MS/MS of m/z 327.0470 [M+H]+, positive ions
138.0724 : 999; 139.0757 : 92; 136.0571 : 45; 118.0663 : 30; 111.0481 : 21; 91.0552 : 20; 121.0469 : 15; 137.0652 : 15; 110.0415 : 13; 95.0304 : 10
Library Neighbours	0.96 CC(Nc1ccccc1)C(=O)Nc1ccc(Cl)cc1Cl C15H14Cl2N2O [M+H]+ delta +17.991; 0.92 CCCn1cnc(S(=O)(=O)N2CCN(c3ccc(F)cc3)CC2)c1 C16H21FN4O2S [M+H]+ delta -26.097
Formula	C15H13Cl2FN2O
Smiles	CC(Nc1ccc(F)cc1)C(=O)Nc1ccc(Cl)cc1Cl
Instrument	Bruker timsTOF Pro 2
Collision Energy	40 eV
Ccs	176.6
